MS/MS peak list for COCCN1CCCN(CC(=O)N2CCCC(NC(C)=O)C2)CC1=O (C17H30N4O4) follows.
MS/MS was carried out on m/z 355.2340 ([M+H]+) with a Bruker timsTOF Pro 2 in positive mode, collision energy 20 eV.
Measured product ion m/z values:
**dominant, over 30%** 355.234 [C17H31N4O4+],102.092 [C5H12NO+],327.239 [C16H31N4O3+]
**intermediate, 5 to 30%** 185.129 [C9H17N2O2+],226.156 [C11H20N3O2+],323.208 [C16H27N4O3+],240.171 [C12H22N3O2+],157.134 [C8H17N2O+]
CCS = 182.3
